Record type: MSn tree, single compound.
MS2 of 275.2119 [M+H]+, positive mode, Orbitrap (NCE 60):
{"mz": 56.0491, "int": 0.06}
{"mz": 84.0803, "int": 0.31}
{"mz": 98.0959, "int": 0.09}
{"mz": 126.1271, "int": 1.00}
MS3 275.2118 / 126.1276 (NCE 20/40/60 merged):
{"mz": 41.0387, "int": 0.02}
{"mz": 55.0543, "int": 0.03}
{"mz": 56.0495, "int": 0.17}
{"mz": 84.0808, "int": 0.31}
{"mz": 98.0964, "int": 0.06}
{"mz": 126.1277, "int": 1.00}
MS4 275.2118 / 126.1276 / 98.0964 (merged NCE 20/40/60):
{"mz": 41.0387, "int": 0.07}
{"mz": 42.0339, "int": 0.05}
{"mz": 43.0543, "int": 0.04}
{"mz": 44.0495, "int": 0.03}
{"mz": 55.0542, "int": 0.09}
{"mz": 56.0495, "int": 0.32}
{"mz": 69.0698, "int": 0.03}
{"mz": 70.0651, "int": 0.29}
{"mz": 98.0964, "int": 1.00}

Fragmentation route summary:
C17H27N2O+, minus C9H11NO gives C8H16N+, minus C2H4 gives C6H12N+
Question: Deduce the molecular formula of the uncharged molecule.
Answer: C17H26N2O
Question: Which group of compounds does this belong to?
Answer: Amino acids, peptides, and analogues
Question: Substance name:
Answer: Ropivacaine
Question: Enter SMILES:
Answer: CCCN1CCCCC1C(=O)Nc1c(C)cccc1C
